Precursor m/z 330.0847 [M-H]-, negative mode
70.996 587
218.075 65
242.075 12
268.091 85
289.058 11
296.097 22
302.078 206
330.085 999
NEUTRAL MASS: 331.0925
CANDIDATE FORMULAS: C14H13N5O5 (+0.9 ppm), C15H17N5S2 (-1.7 ppm), C10H20F2N3O3PS (-3.4 ppm); 34 CHNOPSFCl formulas within 5 ppm
FORMULA: C15H17N5S2
FRAGMENTS: 218.075 C11H12N3S-
GROUPS: thiophene, pyrimidine
SMILES: n1cnc2sc3c(c2c1NCc1snnc1C)CCC(C)C3
INSTRUMENT: Orbitrap ID-X
COLLISION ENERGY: NCE 20
